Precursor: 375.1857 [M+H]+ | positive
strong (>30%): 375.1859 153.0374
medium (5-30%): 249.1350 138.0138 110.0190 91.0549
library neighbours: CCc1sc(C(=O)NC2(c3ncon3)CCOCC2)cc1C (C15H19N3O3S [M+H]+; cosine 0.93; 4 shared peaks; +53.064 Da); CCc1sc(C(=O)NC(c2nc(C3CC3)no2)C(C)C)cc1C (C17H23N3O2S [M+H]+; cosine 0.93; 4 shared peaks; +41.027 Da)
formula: C19H26N4O2S
groups: amide; thiophene; pyrimidine
smiles: CCOc1ccnc(N2CCCN(C(=O)c3cc(C)c(CC)s3)CC2)n1
name: 1-(4-ethoxypyrimidin-2-yl)-4-(5-ethyl-4-methylthiophene-2-carbonyl)-1,4-diazepane
instrument: Bruker timsTOF Pro 2
collision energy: 20/40/60 eV combined
ccs: 186.9
